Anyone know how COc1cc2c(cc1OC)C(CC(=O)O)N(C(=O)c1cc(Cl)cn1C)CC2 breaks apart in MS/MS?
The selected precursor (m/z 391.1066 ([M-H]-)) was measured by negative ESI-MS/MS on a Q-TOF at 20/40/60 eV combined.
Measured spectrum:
347.1163:100 = C18H20ClN2O3-
147.0451:48 = C9H7O2-
114.0110:36 = C5H5ClN-
391.1051:33 = C19H20ClN2O5-
162.0683:18
146.0373:4
172.0974:3
